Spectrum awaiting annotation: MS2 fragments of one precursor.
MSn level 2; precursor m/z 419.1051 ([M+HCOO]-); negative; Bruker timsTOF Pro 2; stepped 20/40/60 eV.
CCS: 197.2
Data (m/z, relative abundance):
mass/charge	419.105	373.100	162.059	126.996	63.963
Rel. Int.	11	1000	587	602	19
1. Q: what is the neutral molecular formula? C16H23ClN2O4S
2. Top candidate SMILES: C(C)(CNC(=O)N1CCS(=O)(=O)CCC1C)Oc1ccc(Cl)cc1
